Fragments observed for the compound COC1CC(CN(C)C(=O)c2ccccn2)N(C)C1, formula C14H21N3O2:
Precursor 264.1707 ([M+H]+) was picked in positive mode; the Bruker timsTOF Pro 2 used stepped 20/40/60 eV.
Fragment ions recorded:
No.	mass	Intensity
1	128.108	100
2	264.171	68
3	96.082	24
4	94.066	9
5	78.035	7
6	82.066	5
7	81.058	5
8	80.051	4
9	232.145	3
10	201.103	2
CCS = 156.8
